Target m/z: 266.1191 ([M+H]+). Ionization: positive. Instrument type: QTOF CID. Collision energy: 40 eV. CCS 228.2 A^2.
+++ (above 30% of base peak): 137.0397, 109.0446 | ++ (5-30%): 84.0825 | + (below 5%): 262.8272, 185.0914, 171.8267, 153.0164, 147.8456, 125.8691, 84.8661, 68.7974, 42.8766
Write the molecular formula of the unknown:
C14H16FNO3
Resolved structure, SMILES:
Cc1ccc(C(=O)NC2(C(=O)O)CCCC2)cc1F
